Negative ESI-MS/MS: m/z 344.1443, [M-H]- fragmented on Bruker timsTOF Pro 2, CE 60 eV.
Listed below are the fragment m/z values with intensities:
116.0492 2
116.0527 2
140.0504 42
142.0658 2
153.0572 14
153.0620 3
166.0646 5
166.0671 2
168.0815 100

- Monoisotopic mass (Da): 345.1511
- Ion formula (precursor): C18H22N3O2S-
- Determine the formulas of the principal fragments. 140.0504 C10H6N-
- Annotation, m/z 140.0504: C10H6N-
- Single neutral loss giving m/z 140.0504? C8H16N2O2S
- Formula: C18H23N3O2S
- Ring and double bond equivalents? 9
- What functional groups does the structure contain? sulfonamide; benzene ring; indole; piperidine
- Identify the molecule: 3-[1-(piperidine-1-sulfonyl)-1,2,3,6-tetrahydropyridin-4-yl]-1H-indole
- Give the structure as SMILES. O=S(=O)(N1CC=C(c2c[nH]c3ccccc23)CC1)N1CCCCC1
